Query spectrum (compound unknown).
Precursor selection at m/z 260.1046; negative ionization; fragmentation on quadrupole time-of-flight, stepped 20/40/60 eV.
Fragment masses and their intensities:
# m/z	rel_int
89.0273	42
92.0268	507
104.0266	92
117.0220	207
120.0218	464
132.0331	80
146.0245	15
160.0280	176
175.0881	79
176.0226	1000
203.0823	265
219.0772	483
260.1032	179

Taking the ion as [M-H]-, the neutral mass is 260.1046 + 1.0073 = 261.1119 Da.
15 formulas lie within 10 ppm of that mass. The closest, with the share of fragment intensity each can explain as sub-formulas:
C13H15N3O3 +2.0 ppm, 100%
C9H19F3NO2P +5.1 ppm, 88%
C8H16ClN7O +5.3 ppm, 94%
C7H16N7O2P +6.0 ppm, 100%
Rather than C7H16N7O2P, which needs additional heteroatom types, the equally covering C13H15N3O3 is selected (+2.0 ppm, RDBE 8).
Product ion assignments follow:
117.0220 C7H3NO-, loss of C6H11N2O2
92.0268 C4H2N3-, loss of C9H12O3
89.0273 C6H3N-, loss of C7H11N2O3
Product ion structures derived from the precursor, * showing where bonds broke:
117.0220 *NC(=O)c1ccc(*)cc1
Everything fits CCCOc1ccc(C(=O)Nc2nonc2C)cc1, a C13H15N3O3 molecule.
